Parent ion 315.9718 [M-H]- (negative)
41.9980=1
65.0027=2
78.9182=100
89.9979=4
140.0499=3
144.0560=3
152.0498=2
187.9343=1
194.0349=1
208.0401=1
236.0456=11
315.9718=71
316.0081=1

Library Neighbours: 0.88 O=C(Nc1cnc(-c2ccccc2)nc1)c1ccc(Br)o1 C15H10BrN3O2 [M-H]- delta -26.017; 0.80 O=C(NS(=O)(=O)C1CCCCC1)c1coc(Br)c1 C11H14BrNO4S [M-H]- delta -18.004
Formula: C13H8BrN3O2
Smiles: N#Cc1ccc(C=NNC(=O)c2ccc(Br)o2)cc1
Instrument: Orbitrap ID-X
Collision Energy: NCE 20%
